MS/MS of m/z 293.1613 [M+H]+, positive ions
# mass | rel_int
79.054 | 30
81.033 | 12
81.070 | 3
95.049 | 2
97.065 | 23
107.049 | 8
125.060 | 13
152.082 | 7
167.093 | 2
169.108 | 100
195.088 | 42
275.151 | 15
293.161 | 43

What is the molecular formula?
C14H20N4O3
Substructures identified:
amide; piperidine
Any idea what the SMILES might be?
O=C(C1CC2CCC1O2)N1CCC(c2n[nH]c(=O)[nH]2)CC1
Instrument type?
Orbitrap ID-X
Collision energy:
NCE 30
